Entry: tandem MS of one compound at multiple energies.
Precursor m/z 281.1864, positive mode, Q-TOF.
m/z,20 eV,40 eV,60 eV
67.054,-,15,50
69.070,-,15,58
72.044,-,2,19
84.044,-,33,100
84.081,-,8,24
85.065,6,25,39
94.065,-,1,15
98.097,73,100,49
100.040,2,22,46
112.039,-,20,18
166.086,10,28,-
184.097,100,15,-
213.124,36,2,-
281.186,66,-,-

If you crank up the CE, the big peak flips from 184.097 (C9H14NO3+) to 84.044 (C4H6NO+).
ADDUCT	[M+H]+
FORMULA	C15H24N2O3
NAME	1-cyclopentyl-5-oxo-N-[(oxolan-2-yl)methyl]pyrrolidine-3-carboxamide
SMILES	O=C(NCC1CCCO1)C1CC(=O)N(C2CCCC2)C1
